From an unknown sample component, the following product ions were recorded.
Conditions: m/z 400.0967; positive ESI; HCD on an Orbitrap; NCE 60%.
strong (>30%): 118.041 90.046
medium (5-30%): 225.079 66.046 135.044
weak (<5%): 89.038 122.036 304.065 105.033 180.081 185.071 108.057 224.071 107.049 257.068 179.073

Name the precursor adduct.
[M+H]+
Identify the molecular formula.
C19H17N3O5S
Structure, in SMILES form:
CS(=O)(=O)c1cc(NC(=O)c2ccc(Cn3cccn3)cc2)cc(C(=O)O)c1
